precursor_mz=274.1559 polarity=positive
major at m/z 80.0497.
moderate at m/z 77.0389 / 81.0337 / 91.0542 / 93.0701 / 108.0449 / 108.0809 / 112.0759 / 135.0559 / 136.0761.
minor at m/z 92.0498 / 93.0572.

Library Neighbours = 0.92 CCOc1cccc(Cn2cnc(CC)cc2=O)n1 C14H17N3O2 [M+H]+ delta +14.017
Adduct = [M+H]+
Candidate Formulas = C15H19N3O2 (+3.3 ppm), C10H20ClN7 (+6.4 ppm), C8H16FN9O (+8.9 ppm), C10H17F2N7 (-10.0 ppm); 14 CHNOPSFCl formulas within 10 ppm
Formula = C15H19N3O2
Fragments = 136.0761 C8H10NO+, 108.0809 C7H10N+, 108.0449 C6H6NO+, 80.0497 C5H6N+, 77.0389 C6H5+
Smiles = CCOc1cccc(Cn2cnc(C(C)C)cc2=O)n1
Instrument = Bruker timsTOF Pro 2
Collision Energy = 40 eV
Ccs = 165.4
